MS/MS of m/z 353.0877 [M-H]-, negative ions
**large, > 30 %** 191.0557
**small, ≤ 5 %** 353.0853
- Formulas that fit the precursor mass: C16H18O9 (-0.3 ppm), C12H14F4N4O4 (-0.4 ppm), C10H19N4O8P (+2.6 ppm), C15H22ClF2O3P (-3.8 ppm), C15H21F3O2S2 (+4.2 ppm); 57 CHNOPSFCl formulas within 5 ppm
- What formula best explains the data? C16H18O9
- Major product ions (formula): 191.0557 C7H11O6-
- Which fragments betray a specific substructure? 191.0557 = quinate
- Pathway/superclass/class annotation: Shikimates and Phenylpropanoids / Phenylpropanoids (C6-C3)
- 2D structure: c1(O)ccc(C=CC(=O)OC2CC(O)(C(=O)O)CC(O)C2O)cc1O
- Occurs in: Malus pumila, Malus domestica and others
- Instrument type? Orbitrap ID-X
- Collision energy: NCE 20%
